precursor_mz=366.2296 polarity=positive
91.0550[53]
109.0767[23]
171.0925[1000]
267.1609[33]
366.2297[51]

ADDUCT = [M+H]+
CANDIDATE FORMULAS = C21H27N5O (+2.1 ppm), C17H35NO5S (-3.5 ppm), C17H33ClFN3O2 (-6.1 ppm), C13H28FN7O4 (+10.0 ppm); 24 CHNOPSFCl formulas within 10 ppm
FORMULA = C21H27N5O
FRAGMENTS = 171.0925 C11H11N2+; 91.0550 C7H7+
DIAGNOSTIC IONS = 91.0550 = benzyl/tropylium
SMILES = CCn1cc(C2OCCCC2NCc2cnn(Cc3ccccc3)c2)cn1
INSTRUMENT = Bruker timsTOF Pro 2
COLLISION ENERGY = 20 eV
CCS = 190.2
